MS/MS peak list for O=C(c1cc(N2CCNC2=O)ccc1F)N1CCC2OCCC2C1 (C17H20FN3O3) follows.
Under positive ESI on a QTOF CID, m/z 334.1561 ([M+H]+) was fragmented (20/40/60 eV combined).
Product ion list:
strong (>30%): 179.0615 [C9H8FN2O+] 207.0571 [C10H8FN2O2+] 332.1422 334.1558 [C17H21FN3O3+]
medium (5-30%): 109.0447 [C7H6F+] 123.0476 [C7H6FN+] 136.0568 [C8H7FN+] 176.0409 [C9H5FN2O+] 203.0648 [C11H8FN2O+] 315.1172
weak (<5%): 110.0966 [C7H12N+] 118.0648 [C8H8N+] 124.0197 135.0475 [C8H6FN+] 152.0516 [C8H7FNO+] 287.1246
Ion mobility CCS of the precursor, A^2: 174.5
